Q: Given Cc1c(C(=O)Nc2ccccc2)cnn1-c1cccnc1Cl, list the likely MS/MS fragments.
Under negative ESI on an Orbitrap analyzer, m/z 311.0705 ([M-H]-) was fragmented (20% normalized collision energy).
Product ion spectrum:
Mz <- c(64.0187, 127.0061, 156.0560, 192.0325, 203.0373, 275.0919, 311.0696)
intensity <- c(28, 49, 70, 99, 6, 4, 100)
ann <- c("C4H2N-", NA, "C9H6N3-", "C9H7ClN3-", NA, "C16H11N4O-", "C16H12ClN4O-")
